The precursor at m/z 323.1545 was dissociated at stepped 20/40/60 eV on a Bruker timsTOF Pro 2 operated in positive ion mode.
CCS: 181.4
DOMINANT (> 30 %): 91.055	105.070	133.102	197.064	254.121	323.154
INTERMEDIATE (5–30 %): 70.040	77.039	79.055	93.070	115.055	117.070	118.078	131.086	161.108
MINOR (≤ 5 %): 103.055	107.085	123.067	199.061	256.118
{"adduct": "[M+H]+", "neutral_mass": "322.1463", "formula": "C15H22N4O2S", "diagnostic_ions": "77.039 = phenyl", "groups": "sulfonamide; benzene ring", "smiles": "c1ncn(CC(C)NS(=O)(=O)c2ccc(C(C)(C)C)cc2)n1", "name": "4-tert-butyl-N-[1-(1H-1,2,4-triazol-1-yl)propan-2-yl]benzene-1-sulfonamide"}
